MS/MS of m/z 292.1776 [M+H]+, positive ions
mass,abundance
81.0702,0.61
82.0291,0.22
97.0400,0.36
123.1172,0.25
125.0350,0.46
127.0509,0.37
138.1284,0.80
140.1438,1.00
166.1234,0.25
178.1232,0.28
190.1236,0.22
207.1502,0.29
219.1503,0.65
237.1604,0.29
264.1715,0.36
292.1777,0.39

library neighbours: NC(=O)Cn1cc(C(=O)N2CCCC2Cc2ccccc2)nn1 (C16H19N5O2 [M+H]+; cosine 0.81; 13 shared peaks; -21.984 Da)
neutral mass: 291.1695
formula: C14H21N5O2
precursor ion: C14H22N5O2+
fragments: 166.1234 C10H16NO+; 140.1438 C9H18N+; 138.1284 C9H16N+; 123.1172 C9H15+; 81.0702 C6H9+
rdbe: 7
smiles: NC(=O)Cn1cc(C(=O)N2CCCC2C2CCCC2)nn1
instrument: Bruker timsTOF Pro 2
collision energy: stepped 20/40/60 eV
ccs: 171.3
